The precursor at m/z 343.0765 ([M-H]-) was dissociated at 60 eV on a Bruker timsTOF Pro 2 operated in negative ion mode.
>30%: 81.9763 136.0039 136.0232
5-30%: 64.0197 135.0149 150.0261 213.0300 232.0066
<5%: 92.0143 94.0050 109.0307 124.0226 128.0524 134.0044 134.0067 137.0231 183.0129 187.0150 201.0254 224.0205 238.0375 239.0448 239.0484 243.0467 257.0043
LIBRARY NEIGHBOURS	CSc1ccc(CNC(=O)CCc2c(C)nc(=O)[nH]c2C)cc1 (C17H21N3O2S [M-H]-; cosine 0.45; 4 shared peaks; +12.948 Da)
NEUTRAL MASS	344.0831
CANDIDATE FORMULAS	C17H16N2O4S (+2.0 ppm), C16H21ClO4S (-3.3 ppm), C10H11ClF2N10 (+3.8 ppm), C10H18F5O5P (+7.5 ppm); 101 CHNOPSFCl formulas within 10 ppm
FORMULA	C17H16N2O4S
FRAGMENTS	150.0261 C7H6N2S-; 136.0232 C7H6NS-; 135.0149 C7H5NS-; 134.0067 C7H4NS-; 109.0307 C6H5O2-
GROUPS	amide; methoxy; nitrile; benzene ring; thiophene
SMILES	O1CCOc2cc(C(=O)Nc3sc(C)c(C)c3C#N)cc(OC)c21
